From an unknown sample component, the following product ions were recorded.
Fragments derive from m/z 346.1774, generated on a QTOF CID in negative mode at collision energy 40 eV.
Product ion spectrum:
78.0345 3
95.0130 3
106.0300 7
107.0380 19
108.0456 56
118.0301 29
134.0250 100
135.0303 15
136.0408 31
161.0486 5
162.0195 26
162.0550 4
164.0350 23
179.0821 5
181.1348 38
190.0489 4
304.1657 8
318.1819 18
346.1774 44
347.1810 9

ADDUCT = [M-H]-
PRECURSOR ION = C18H24N3O4-
FRAGMENTS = 181.1348 C10H17N2O-; 134.0250 C7H4NO2-; 108.0456 C6H6NO-
FORMULA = C18H25N3O4
RDBE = 8
SMILES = CC(C(=O)Nc1ccc2c(c1)OCO2)N1CCCCCNC(=O)CC1
